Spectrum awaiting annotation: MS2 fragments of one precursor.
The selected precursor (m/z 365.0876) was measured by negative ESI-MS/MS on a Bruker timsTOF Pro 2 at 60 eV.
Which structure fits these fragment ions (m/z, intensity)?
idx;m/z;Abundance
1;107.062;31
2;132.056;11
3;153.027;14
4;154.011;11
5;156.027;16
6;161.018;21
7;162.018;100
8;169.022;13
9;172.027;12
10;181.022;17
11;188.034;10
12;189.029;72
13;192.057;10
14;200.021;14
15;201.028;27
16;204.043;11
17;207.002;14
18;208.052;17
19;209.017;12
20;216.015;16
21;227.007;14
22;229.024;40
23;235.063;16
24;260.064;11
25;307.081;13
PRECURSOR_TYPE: [M-H]-. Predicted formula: C16H13F3N4O3. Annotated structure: Cc1ncc(C(=O)Nc2cc(C(F)(F)F)cc3c2OCC(=O)N3)c(C)n1.
